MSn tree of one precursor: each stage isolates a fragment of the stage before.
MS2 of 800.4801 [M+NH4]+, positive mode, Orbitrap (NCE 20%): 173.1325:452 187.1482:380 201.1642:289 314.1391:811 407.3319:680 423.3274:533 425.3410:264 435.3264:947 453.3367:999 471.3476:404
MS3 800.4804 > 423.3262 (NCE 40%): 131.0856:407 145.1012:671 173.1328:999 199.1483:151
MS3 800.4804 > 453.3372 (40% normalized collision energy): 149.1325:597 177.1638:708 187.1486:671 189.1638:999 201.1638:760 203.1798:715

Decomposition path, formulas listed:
C41H70NO14+ -(C12H27NO12)-> C29H43O2+
C41H70NO14+ -(C11H25NO11)-> C30H45O3+
FORMULA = C41H66O14
CLASS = Prenol lipids / Terpene glycosides
NP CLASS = Terpenoids > Triterpenoids
SMILES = CC1(C)CCC2(C(=O)OC3OC(CO)C(O)C(O)C3O)CCC3(C)C(=CCC4C5(C)CC(O)C(OC6OCC(O)C(O)C6O)C(C)(CO)C5CCC43C)C2C1
NAME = 3-Ara-28-Glc-Bayogenin
MAIN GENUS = Medicago
